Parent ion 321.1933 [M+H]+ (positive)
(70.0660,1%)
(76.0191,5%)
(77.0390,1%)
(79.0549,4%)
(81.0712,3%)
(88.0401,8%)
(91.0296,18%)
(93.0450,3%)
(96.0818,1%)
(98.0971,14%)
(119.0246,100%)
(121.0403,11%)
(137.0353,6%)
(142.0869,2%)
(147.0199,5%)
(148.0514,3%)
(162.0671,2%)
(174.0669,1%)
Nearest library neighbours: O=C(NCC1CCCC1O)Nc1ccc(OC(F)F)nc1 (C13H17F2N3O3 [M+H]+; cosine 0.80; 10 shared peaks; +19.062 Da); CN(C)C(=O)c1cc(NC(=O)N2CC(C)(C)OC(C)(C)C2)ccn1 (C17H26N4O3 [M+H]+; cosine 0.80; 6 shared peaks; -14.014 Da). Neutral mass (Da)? 320.1848. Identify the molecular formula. C16H24N4O3. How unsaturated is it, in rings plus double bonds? 7. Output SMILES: CCCOC1CCCN(C(=O)Nc2ccc(C(N)=O)nc2)CC1. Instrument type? Bruker timsTOF Pro 2. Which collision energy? 60 eV. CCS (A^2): 180.1.
